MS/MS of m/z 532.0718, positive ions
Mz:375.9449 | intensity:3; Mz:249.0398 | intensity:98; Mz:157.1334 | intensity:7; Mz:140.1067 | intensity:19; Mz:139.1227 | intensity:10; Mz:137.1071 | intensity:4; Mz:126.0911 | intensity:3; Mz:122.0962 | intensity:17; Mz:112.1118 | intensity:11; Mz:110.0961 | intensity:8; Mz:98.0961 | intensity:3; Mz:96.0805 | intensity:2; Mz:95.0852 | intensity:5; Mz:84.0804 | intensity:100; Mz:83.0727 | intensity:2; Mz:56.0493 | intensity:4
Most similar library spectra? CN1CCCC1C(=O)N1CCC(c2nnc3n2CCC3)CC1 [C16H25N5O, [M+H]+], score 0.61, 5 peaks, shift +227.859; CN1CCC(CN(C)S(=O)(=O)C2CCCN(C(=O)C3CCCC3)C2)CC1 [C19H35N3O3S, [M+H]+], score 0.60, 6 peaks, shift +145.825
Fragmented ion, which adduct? [M+H]+
Suggest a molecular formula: C21H21F3IN3O2
Key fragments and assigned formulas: 249.0398 C13H6F3NO+; 157.1334 C8H17N2O+; 140.1067 C8H14NO+; 139.1227 C8H15N2+; 122.0962 C8H12N+; 112.1118 C7H14N+; 110.0961 C7H12N+; 84.0804 C5H10N+
So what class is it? Benzoic acids and derivatives
Structural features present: amide; alcohol; secondary amine; aniline nitrogen; benzene ring; piperidine; aryl fluoride
Best-matching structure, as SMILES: O=C(c1ccc(F)c(F)c1Nc1ccc(I)cc1F)N1CC(O)(C2CCCCN2)C1
Compound: Cobimetinib
Instrument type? Orbitrap ID-X
CE: NCE 30%
